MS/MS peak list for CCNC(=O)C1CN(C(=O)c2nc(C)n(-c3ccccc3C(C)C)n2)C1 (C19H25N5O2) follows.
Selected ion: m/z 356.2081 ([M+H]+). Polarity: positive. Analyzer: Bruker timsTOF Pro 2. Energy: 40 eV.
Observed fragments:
strong (>30%): 228.1137 [C13H14N3O+]
medium (5-30%): 227.1294 [C13H15N4+] 245.1407 [C13H17N4O+] 246.1242
weak (<5%): 91.0550 [C7H7+] 100.0763 [C5H10NO+] 130.0871 158.0972
CCS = 192.9
